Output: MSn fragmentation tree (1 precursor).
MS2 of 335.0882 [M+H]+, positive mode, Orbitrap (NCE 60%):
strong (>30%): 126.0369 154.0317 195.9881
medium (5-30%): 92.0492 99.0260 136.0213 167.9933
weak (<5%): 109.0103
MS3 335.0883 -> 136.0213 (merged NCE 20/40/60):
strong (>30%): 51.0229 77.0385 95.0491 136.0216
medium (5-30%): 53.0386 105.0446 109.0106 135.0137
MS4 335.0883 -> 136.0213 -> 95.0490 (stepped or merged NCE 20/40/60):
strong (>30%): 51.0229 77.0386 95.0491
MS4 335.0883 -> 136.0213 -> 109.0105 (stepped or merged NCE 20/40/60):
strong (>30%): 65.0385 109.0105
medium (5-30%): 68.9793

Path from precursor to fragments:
C16H19N2O2S2+ -(C9H13NO2S)-> C7H6NS+ -(CHN)-> C6H5S+
Give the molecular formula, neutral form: C16H18N2O2S2. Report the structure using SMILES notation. CCOC(=O)c1c(NC(=S)Nc2ccccc2)sc(C)c1C.
